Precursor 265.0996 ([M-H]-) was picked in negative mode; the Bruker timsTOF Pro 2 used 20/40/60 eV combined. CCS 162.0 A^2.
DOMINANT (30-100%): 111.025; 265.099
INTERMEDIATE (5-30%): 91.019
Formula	C13H15FN2O3
Fragments	111.025 C6H4FO-, 91.019 C6H3O-
Smiles	CN1CC(NC(=O)c2c(O)cccc2F)CCC1=O
Name	2-fluoro-6-hydroxy-N-(1-methyl-6-oxopiperidin-3-yl)benzamide
